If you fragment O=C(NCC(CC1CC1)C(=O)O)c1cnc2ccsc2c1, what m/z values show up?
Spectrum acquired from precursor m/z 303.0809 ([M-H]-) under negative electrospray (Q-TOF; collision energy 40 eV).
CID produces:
{113.061, 11} = C6H9O2-
{134.006, 66} = C7H4NS-
{177.013, 100} = C8H5N2OS-
{230.065, 4} = C13H12NOS-
{259.092, 3} = C14H15N2OS-
CCS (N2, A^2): 176.7
